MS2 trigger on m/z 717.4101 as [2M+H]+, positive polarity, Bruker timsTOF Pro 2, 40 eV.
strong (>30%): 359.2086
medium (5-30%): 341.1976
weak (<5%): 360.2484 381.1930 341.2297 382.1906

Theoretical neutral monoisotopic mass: 358.2005. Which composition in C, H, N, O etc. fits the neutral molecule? C19H26N4O3. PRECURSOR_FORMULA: C38H53N8O6+. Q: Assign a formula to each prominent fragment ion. 359.2086 C19H27N4O3+; 341.1976 C19H25N4O2+. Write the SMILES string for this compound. Cc1cc(C)cc(OCC(=O)NCC2CC(c3nncn3C)CC2O)c1.
